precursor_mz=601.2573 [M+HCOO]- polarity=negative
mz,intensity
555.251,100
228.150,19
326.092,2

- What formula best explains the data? C31H33FN6O3
- Parent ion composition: C32H34FN6O5-
- Which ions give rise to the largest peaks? 555.251 C31H32FN6O3-; 228.150 C14H18N3-
- Annotated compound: Pexmetinib
- 2D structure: Cc1ccc(-n2nc(C(C)(C)C)cc2NC(=O)NCc2cc(F)ccc2Oc2ccc3c(cnn3CCO)c2)cc1
- Instrument: Orbitrap ID-X
- Which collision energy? NCE 15
